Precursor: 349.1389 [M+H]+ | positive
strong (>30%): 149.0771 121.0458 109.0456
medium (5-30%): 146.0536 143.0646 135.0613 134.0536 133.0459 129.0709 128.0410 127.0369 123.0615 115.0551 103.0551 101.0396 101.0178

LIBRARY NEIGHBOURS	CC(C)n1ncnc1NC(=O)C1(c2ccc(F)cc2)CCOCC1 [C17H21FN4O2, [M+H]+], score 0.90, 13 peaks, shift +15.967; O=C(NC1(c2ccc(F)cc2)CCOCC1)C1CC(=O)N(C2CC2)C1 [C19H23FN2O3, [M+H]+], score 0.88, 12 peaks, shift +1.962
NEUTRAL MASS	348.1308
FORMULA	C18H21FN2O2S
DIAGNOSTIC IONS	109.0456 = fluorobenzyl
SMILES	CC(C)c1cnc(NC(=O)C2(c3ccc(F)cc3)CCOCC2)s1
INSTRUMENT	Bruker timsTOF Pro 2
COLLISION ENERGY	60 eV
CCS	184.4
